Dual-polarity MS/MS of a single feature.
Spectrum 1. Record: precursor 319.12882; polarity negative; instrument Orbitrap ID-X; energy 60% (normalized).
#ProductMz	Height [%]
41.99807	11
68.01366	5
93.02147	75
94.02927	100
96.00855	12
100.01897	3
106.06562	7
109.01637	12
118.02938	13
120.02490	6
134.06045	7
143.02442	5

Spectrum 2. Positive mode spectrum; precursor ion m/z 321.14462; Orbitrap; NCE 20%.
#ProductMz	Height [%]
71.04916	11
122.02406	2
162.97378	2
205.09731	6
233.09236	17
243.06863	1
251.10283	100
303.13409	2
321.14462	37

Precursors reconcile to 320.1361 from 319.12882 as [M-H]-, 320.1373 from 321.14462 as [M+H]+.
formula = C16H20N2O5
fragments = from the [M-H]- precursor, 118.02938 C7H4NO-, 109.01637 C5H3NO2-, 96.00855 C4H2NO2-, 94.02927 C5H4NO-, 93.02147 C5H3NO-
smiles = C1CC(C(=O)O)CN(C(=O)c2ccnc(OC3CCOC3)c2)C1
